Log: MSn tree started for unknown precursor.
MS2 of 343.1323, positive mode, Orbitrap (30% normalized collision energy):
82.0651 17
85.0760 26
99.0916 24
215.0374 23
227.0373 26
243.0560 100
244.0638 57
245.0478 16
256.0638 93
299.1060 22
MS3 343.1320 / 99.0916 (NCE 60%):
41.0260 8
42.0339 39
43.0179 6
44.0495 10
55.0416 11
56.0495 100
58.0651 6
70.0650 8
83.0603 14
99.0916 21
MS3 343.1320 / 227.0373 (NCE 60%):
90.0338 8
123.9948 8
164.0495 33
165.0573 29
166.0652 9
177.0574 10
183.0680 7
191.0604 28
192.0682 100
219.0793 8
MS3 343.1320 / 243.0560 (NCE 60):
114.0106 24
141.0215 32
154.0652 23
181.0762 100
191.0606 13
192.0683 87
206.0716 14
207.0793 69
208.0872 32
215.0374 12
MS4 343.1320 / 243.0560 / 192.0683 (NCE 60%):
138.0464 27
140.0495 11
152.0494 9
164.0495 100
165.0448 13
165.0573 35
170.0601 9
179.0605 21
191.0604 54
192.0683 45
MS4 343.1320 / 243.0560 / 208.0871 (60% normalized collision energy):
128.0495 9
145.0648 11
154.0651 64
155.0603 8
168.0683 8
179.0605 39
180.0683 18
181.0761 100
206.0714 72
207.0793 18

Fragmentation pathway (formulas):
C18H20ClN4O+, minus C13H9ClN2O gives C5H11N2+
C18H20ClN4O+, minus C5H12N2O gives C13H8ClN2+
Which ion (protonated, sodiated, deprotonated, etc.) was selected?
[M+H]+
What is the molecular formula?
C18H19ClN4O
Ontology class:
Benzodiazepines / Dibenzodiazepines
Report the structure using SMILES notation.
C[N+]1([O-])CCN(C2=Nc3cc(Cl)ccc3Nc3ccccc32)CC1
Compound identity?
Clozapine N-oxide
